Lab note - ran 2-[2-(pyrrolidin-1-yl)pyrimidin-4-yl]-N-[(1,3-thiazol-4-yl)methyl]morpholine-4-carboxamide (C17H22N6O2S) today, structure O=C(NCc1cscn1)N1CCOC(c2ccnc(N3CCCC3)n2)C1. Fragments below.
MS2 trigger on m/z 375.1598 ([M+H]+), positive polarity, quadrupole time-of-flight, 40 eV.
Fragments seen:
98.007: 0.78 [C4H4NS+]; 141.013: 0.26 [C5H5N2OS+]; 150.103: 0.08 [C8H12N3+]; 162.103: 0.11 [C9H12N3+]; 164.119: 0.53 [C9H14N3+]; 180.113: 0.14 [C9H14N3O+]; 184.055: 0.41 [C7H10N3OS+]; 190.099: 0.10 [C10H12N3O+]; 192.114: 0.34 [C10H14N3O+]; 233.140: 0.08 [C12H17N4O+]; 235.156: 0.69 [C12H19N4O+]; 261.135: 1.00 [C13H17N4O2+]
Ion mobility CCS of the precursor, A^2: 178.7
